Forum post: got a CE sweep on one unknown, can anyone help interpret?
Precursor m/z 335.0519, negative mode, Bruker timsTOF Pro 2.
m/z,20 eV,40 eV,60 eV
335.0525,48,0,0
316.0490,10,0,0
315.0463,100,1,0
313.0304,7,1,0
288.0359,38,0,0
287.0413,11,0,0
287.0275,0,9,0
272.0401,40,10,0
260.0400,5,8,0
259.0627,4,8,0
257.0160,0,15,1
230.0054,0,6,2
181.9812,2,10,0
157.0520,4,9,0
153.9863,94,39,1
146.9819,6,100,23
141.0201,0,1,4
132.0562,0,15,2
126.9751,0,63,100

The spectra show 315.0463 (C15H9ClFN4O-) as the strongest signal at low energy, with 126.9751 (C6HClF-) taking its place at high energy.
What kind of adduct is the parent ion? [M-H]-. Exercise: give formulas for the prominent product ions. 315.0463 C15H9ClFN4O-; 288.0359 C14H8ClFN3O-; 181.9812 C8H2ClFNO-; 153.9863 C7H2ClFN-; 146.9819 C6H2ClF2-; 132.0562 C7H6N3-; 126.9751 C6HClF-. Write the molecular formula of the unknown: C15H11ClF2N4O. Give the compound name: N-[(4-chloro-2,5-difluorophenyl)methyl]-1-methyl-1H-pyrazolo[3,4-b]pyridine-5-carboxamide. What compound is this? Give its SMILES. c1c(F)c(CNC(=O)c2cnc3c(cnn3C)c2)cc(F)c1Cl.
